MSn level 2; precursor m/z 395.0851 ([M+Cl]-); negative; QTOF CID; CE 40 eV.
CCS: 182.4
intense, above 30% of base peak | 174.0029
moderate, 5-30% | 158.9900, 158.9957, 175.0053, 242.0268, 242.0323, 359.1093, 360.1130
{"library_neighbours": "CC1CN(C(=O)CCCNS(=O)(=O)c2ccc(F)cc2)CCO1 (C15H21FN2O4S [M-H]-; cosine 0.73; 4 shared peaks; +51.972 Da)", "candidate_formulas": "C15H21FN2O5S (+0.5 ppm), C15H28Cl2FO2P (-8.6 ppm), C16H20N6S2 (-9.4 ppm); 105 CHNOPSFCl formulas within 10 ppm", "formula": "C15H21FN2O5S", "fragments": "359.1093 C15H20FN2O5S-; 174.0029 C6H5FNO2S-", "smiles": "C1CC(CO)(NC(=O)CCCNS(=O)(=O)c2ccc(F)cc2)CO1"}
